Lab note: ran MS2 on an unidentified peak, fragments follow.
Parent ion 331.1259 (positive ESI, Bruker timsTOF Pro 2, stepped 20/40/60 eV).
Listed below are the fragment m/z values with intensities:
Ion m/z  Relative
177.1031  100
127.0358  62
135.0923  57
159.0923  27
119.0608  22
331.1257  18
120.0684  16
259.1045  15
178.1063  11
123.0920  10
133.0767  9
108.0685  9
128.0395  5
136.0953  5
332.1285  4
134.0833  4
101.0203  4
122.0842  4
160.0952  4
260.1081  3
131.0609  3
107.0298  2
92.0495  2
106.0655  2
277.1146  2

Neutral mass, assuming [M+H]+: 331.1259 - 1.0073 = 330.1186 Da.
formula_candidates=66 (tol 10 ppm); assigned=C18H16F2N2O2; error=+1.9 ppm; rdbe=11
Breaking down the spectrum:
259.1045 C15H13F2N2+, loss of C3H4O2
127.0358 C7H5F2+, loss of C11H12N2O2
122.0842 C7H10N2+, loss of C11H7F2O2
120.0684 C7H8N2+, loss of C11H9F2O2
119.0608 C7H7N2+, loss of C11H10F2O2
108.0685 C6H8N2+, loss of C12H9F2O2
Taken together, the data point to CN1C(=O)CCN(C(=O)Cc2cccc(F)c2F)c2ccccc21 (C18H16F2N2O2).
